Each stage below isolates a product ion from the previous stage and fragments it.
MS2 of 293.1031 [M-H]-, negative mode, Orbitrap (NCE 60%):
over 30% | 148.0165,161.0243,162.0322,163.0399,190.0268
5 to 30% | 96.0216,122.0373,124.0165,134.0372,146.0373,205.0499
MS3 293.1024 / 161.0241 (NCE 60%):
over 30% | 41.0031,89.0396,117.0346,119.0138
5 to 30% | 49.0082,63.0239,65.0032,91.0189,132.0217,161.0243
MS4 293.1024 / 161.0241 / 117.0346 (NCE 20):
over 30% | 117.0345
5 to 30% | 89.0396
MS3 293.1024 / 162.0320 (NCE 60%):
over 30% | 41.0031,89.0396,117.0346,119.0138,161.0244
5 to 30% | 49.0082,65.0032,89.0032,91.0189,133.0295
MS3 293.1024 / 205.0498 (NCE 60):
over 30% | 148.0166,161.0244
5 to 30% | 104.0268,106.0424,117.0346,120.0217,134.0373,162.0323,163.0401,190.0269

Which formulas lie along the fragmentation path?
C15H17O6-, minus C6H12O3 gives C9H5O3-, minus CO2 gives C8H5O-
C15H17O6-, minus C6H11O3 gives C9H6O3-
C15H17O6-, minus C4H8O2 gives C11H9O4-
formula	C15H18O6
class	Isocoumarins and derivatives
smiles	COc1cc(O)c2c(=O)oc(CC(O)CC(C)O)cc2c1
name	3-(2,4-dihydroxypentyl)-8-hydroxy-6-methoxyisochromen-1-one
